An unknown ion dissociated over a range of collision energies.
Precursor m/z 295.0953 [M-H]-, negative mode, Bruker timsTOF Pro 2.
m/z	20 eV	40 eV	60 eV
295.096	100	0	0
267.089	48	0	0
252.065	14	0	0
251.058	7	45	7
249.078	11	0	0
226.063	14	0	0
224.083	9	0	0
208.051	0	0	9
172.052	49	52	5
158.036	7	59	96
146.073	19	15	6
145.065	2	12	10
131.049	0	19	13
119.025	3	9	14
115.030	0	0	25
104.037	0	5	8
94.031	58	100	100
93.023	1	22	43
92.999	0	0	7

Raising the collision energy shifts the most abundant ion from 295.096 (C14H11N6O2-) to 94.031 (C5H4NO-).
Fragments	119.025 C6H3N2O-, 94.031 C5H4NO-
Formula	C14H12N6O2
Smiles	Cc1nnnn1-c1cccc(NC(=O)c2ccc(=O)[nH]c2)c1
